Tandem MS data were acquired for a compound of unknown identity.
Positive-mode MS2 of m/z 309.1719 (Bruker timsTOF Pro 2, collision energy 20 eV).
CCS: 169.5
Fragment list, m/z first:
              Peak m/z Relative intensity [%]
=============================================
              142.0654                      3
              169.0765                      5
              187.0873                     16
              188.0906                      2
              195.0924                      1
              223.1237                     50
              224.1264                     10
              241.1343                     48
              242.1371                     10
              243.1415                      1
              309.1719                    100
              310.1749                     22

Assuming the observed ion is [M+H]+, M is 309.1719 - 1.0073 = 308.1646 Da.
23 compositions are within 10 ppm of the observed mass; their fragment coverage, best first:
C18H20N4O +3.0 ppm, 73%
C8H18F2N10O +4.3 ppm, 72%
C10H22ClFN8 +2.0 ppm, 44%
C11H17FN10 +8.0 ppm, 35%
C15H21FN4O2 -0.7 ppm, 11%
Fragment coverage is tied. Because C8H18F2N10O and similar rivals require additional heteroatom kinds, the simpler C18H20N4O is chosen (+3.0 ppm; RDBE 11).
Sub-formulas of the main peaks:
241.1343 C15H17N2O+, loss of C3H4N2
223.1237 C15H15N2+, loss of C3H6N2O
187.0873 C11H11N2O+, loss of C7H10N2
169.0765 C11H9N2+, loss of C7H12N2O
Substructures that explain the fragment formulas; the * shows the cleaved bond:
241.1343 *C1CCN(c2nc3ccccc3cc2CO)CC1
223.1237 *Cc1cc2ccccc2nc1N1CCC(*)CC1
What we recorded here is {2-[4-(1H-pyrazol-1-yl)piperidin-1-yl]quinolin-3-yl}methanol, with formula C18H20N4O and SMILES OCc1cc2ccccc2nc1N1CCC(n2cccn2)CC1.
